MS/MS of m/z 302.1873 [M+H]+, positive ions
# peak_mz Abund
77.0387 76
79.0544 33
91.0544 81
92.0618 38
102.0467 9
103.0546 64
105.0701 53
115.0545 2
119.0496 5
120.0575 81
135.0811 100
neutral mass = 301.1790
candidate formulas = C17H23N3O2 (+3.3 ppm), C12H23F4N3O (+7.6 ppm), C14H24F5N (-9.5 ppm); 16 CHNOPSFCl formulas within 10 ppm
formula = C17H23N3O2
rdbe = 8
smiles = COc1cc(CNc2nnc(CC3CCCC3)o2)ccc1C
instrument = Bruker timsTOF Pro 2
collision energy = 60 eV
